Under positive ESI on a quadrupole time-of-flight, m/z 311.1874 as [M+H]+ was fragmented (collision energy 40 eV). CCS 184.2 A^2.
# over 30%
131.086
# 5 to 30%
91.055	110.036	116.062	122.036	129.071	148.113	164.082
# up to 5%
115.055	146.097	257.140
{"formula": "C18H22N4O", "smiles": "CCC1c2ccccc2CN1C(=O)Nc1cnn(CC2CC2)c1"}
